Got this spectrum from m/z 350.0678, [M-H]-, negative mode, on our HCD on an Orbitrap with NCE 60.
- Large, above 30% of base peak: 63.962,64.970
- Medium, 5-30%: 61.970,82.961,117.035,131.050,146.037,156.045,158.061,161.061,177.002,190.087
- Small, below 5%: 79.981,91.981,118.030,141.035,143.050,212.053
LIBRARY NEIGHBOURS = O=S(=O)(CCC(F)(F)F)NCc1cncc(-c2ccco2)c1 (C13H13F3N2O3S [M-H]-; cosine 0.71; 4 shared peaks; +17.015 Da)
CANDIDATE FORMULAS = C14H16F3NO4S (-0.4 ppm), C20H9N5O2 (-1.6 ppm), C14H15Cl2N7 (-4.3 ppm), C9H11F6N5O3 (-4.4 ppm); 52 CHNOPSFCl formulas within 5 ppm
FORMULA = C14H16F3NO4S
FRAGMENTS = 158.061 C10H8NO-, 64.970 HO2S-, 63.962 O2S-
SMILES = COC(CNS(=O)(=O)CCC(F)(F)F)c1cc2ccccc2o1
